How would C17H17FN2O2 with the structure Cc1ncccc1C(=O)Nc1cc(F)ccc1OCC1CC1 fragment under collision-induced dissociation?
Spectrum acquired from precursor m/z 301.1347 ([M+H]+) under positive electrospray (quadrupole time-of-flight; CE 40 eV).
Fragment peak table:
30-100%	92.050, 93.058, 120.045, 201.071, 229.078 [C13H10FN2O+]
5-30%	200.051 [C12H7FNO+], 202.065, 202.086, 212.052 [C13H7FNO+], 229.054 [C13H8FNO2+], 247.089 [C13H12FN2O2+]
0-5%	184.056, 185.064, 217.078 [C12H10FN2O+], 218.085 [C12H11FN2O+], 246.080 [C13H11FN2O2+]
